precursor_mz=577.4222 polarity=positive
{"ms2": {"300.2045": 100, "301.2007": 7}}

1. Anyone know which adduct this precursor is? [2M+Na]+
2. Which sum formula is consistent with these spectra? C16H27N3O
3. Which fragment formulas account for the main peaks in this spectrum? 300.2045 C16H27N3NaO+
4. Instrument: Bruker timsTOF Pro 2
5. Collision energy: 20/40/60 eV combined
6. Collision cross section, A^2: 240.9
